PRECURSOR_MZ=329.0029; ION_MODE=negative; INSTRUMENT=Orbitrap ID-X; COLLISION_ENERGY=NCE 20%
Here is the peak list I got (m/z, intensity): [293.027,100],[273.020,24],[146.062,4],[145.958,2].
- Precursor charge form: [M+Cl]-
- Possible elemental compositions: C11H13Cl2FN2O2 (-1.1 ppm), C9H17ClF2O2S2 (+2.9 ppm), C7H8F2N6O3S (-4.0 ppm); 36 CHNOPSFCl formulas within 5 ppm
- So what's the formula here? C11H13Cl2FN2O2
- Fragment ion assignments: 293.027 C11H12Cl2FN2O2-, 273.020 C11H11Cl2N2O2-, 146.062 C6H9FNO2-
- Parent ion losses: ClH (hydrogen chloride) to 293.027
- 2D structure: CC(C)(O)C(F)CNC(=O)c1cnc(Cl)cc1Cl
- Which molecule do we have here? (R)-4,6-DICHLORO-N-(2-FLUORO-3-HYDROXY-3-METHYLBUTYL)NICOTINAMIDE
